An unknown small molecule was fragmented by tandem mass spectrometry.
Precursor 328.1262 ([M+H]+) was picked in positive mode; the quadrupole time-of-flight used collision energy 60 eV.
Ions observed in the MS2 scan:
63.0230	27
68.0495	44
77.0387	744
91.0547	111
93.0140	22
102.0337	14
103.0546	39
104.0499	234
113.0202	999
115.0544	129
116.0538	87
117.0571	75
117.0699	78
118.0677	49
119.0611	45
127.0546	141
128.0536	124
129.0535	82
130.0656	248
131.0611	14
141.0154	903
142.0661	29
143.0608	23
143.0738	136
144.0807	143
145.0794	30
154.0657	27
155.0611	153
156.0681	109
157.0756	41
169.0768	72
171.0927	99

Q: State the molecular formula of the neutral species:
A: C18H15F2N3O
Q: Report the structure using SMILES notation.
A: c1cccc(-n2cc(CCNC(=O)c3cccc(F)c3F)cn2)c1
